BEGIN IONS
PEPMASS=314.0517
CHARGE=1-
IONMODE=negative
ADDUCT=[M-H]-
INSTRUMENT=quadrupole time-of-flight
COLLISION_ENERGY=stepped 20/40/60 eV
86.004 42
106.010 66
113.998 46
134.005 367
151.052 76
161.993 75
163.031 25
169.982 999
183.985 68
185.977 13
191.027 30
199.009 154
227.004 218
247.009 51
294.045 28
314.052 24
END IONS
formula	C13H12ClF2N3O2
smiles	CC(CC#N)N(C)C(=O)C(=O)Nc1c(F)cc(Cl)cc1F
